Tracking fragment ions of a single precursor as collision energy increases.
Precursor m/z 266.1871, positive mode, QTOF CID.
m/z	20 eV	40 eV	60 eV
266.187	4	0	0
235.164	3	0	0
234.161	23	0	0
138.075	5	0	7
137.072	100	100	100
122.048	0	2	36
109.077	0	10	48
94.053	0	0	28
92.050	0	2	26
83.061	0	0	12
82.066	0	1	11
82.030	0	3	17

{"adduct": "[M+H]+", "formula": "C14H23N3O2", "smiles": "CCc1nn(C)cc1C(=O)N1CCC(C)(OC)CC1"}
